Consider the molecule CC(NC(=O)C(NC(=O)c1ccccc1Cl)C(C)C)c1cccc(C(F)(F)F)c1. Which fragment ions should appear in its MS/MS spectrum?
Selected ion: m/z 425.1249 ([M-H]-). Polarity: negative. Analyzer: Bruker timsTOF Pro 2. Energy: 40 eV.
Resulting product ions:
strong (>30%): 97.0048 270.0629 313.1176
medium (5-30%): 125.0356 140.0589 145.0272
weak (<5%): 141.0678 270.1082
CCS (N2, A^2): 198.9
